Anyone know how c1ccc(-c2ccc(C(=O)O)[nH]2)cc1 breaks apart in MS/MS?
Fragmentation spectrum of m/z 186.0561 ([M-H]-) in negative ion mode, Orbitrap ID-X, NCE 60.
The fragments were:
115.0548 : 100%; 142.0656 : 94%; 40.0188 : 27%; 140.0500 : 14%; 116.0502 : 7%; 66.0344 : 5%; 101.0392 : 3%
